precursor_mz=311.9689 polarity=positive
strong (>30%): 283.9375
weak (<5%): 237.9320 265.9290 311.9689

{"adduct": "[M+H]+", "formula": "C12H10BrNO2S", "fragments": "283.9375 C10H7BrNO2S+", "neutral_losses": "C2H4 (ethylene) to 283.9375", "smiles": "CCOC(=O)c1csc(-c2ccccc2Br)n1", "instrument": "Orbitrap ID-X", "collision_energy": "30% (normalized)"}
